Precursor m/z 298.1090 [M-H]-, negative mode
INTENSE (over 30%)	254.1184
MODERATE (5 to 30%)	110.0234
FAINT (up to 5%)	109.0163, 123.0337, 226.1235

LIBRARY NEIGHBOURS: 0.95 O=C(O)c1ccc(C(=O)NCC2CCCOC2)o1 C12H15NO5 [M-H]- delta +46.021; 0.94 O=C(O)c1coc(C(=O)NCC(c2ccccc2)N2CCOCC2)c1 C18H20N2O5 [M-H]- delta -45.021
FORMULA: C17H17NO4
FRAGMENTS: 254.1184 C16H16NO2-, 226.1235 C15H16NO-, 110.0234 C5H4NO2-
GROUPS: carboxylic acid; amide; benzene ring; pyrrolidine; furan
SMILES: O=C(O)c1ccc(C(=O)N2CCCC2Cc2ccccc2)o1
INSTRUMENT: Bruker timsTOF Pro 2
COLLISION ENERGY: stepped 20/40/60 eV
CCS: 241.0
